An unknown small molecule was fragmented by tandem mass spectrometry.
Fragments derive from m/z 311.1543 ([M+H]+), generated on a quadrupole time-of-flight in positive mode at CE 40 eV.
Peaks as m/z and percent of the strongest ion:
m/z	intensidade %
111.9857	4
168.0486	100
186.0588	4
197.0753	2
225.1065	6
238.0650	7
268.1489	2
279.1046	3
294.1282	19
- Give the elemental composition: C14H22N4O2S
- Structure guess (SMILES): CC(C)(C)c1nc(C(=O)N2CCCN(C(N)=O)CC2)cs1
